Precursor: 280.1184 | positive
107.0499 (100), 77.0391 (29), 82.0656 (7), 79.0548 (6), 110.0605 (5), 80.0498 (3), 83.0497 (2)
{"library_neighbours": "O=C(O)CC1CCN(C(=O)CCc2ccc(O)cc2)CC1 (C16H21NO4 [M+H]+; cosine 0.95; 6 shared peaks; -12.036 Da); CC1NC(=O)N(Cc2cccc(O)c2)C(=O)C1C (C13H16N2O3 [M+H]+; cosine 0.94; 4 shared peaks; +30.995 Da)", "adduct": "[M+H]+", "candidate_formulas": "C14H17NO5 (+1.6 ppm), C7H15ClFN9 (-4.2 ppm), C9H18ClF4N3 (-5.1 ppm), C12H14FN5O2 (-7.3 ppm); 17 CHNOPSFCl formulas within 10 ppm", "formula": "C14H17NO5", "fragments": "110.0605 C6H8NO+; 107.0499 C7H7O+; 82.0656 C5H8N+; 80.0498 C5H6N+; 79.0548 C6H7+; 77.0391 C6H5+", "rdbe": "7", "smiles": "c1(CC(=O)N2CCC(O)(C(=O)O)CC2)ccc(O)cc1", "instrument": "Bruker timsTOF Pro 2", "collision_energy": "60 eV"}
